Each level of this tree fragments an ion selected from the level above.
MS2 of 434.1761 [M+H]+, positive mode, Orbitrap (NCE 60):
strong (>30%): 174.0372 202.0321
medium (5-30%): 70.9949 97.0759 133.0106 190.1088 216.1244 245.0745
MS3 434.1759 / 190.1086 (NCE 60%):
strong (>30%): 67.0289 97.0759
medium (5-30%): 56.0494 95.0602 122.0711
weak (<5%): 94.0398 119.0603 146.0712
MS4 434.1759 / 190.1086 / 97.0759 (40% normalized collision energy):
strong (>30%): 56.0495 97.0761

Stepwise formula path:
C22H24N7OS+, minus C13H12N2OS gives C9H12N5+, minus C4H3N3 gives C5H9N2+
Question: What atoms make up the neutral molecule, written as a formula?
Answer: C22H23N7OS
Question: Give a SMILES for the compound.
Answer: Cc1cc(C)n(-c2cc(NCCNC(=O)c3sc(-c4ccccc4)nc3C)ncn2)n1
